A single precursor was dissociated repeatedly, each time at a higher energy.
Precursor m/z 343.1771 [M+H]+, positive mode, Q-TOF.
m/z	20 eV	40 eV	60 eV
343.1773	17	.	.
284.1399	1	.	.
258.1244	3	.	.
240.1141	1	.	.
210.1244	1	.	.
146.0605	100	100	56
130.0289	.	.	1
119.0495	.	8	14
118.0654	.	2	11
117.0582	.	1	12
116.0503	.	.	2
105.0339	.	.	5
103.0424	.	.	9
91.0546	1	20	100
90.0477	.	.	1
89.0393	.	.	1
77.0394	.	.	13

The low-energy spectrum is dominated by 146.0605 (C9H8NO+), the high-energy spectrum by 91.0546 (C7H7+).
FRAGMENTS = 146.0605 C9H8NO+, 119.0495 C8H7O+, 118.0654 C8H8N+, 117.0582 C8H7N+, 91.0546 C7H7+, 77.0394 C6H5+
FORMULA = C18H22N4O3
SMILES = CCn1cc(OC2COCC2NCc2ccc(OC)c(C#N)c2)cn1
NAME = 5-({[(3S,4S)-4-[(1-ethyl-1H-pyrazol-4-yl)oxy]oxolan-3-yl]amino}methyl)-2-methoxybenzonitrile
